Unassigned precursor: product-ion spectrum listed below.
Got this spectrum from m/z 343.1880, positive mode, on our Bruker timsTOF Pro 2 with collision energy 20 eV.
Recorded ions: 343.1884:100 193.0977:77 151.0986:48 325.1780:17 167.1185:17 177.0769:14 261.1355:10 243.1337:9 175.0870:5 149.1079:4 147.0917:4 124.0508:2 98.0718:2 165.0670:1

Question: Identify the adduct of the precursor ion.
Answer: [M+H]+
Question: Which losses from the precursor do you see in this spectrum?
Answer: H2O (water) to 325.1780
Question: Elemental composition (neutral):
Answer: C17H22N6O2
Question: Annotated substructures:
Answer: amide; nitrile; pyrazole
Question: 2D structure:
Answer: Cc1cc(NC(=O)C2CCCOC2c2ccnn2C)nn1CCC#N
